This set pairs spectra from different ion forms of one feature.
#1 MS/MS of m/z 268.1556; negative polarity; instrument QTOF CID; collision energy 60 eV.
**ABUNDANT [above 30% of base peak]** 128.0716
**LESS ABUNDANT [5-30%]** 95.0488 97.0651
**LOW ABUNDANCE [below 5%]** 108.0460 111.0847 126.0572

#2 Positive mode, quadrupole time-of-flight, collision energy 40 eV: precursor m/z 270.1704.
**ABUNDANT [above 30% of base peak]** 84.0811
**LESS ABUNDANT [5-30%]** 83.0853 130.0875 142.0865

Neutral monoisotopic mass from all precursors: 269.1629 from 268.1556 as [M-H]-; 269.1631 from 270.1704 as [M+H]+.
formula	C14H23NO4
fragments	from the [M+H]+ precursor, 142.0865 C7H12NO2+; 130.0875 C6H12NO2+; 84.0811 C5H10N+; 83.0853 C6H11+
smiles	O=C(O)C1CCCCN1C(=O)COC1CCCCC1
